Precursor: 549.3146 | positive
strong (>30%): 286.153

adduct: [2M+Na]+
formula: C14H21N3O2
fragments: 286.153 C14H21N3NaO2+
instrument: Bruker timsTOF Pro 2
collision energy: 20 eV
ccs: 233.3
